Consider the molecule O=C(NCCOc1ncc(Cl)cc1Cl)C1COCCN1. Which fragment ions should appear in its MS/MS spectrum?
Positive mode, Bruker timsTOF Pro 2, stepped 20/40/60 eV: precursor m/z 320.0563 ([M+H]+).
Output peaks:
m/z=72.0453 | rel=22 | ion=C3H6NO+; m/z=86.0608 | rel=100 | ion=C4H8NO+; m/z=157.0979 | rel=30 | ion=C7H13N2O2+
